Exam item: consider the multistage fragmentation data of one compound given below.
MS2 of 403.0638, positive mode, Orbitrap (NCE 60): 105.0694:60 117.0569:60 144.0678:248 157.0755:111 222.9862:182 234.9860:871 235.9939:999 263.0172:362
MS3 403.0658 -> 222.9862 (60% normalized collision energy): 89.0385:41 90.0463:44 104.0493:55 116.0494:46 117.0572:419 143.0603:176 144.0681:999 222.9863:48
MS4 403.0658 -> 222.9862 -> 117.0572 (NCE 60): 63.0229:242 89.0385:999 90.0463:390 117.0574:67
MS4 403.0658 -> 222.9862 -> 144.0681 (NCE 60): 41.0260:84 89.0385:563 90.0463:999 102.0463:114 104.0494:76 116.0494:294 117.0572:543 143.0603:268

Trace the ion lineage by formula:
C19H20BrN2O3+ -(C10H12O3)-> C9H8BrN2+ -(Br)-> C9H8N2+
Precursor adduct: [M+H]+. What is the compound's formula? C19H19BrN2O3. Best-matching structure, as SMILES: COc1ccc(OCC(O)Cn2cnc(-c3ccc(Br)cc3)c2)cc1.
